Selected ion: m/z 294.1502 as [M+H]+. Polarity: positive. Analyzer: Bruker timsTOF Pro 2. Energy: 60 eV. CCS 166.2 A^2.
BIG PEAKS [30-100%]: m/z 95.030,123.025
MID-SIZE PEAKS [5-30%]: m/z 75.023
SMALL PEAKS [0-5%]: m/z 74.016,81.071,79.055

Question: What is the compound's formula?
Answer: C16H20FNO3
Question: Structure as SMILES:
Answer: CCOC(=O)C1(NC(=O)c2cccc(F)c2)CCCCC1
Question: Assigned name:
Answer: ethyl 1-(3-fluorobenzamido)cyclohexane-1-carboxylate
